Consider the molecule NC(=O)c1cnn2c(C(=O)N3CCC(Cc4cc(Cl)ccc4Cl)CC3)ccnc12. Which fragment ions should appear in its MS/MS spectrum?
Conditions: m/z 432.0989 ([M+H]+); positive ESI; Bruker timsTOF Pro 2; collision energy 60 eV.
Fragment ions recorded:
peakList = [(146.0356,100,"C7H4N3O+"),(158.9768,47,"C7H5Cl2+"),(118.0408,10,"C6H4N3+"),(184.9926,10,"C9H7Cl2+"),(119.0246,8),(145.0280,7),(159.0440,4),(150.0236,4,"C9H7Cl+"),(415.0728,3,"C20H17Cl2N4O2+"),(172.9925,3,"C8H7Cl2+"),(164.0399,2,"C10H9Cl+"),(149.0167,2,"C9H6Cl+")]
